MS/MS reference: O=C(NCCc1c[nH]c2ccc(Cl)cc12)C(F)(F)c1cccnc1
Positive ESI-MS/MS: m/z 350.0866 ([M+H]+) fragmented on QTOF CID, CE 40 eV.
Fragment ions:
m/e	I	label
128.0314	0.02	C6H4F2N+
129.0393	0.06	C6H5F2N+
143.0738	0.66
173.0531	0.05
178.0423	1.00	C10H9ClN+
282.0801	0.02
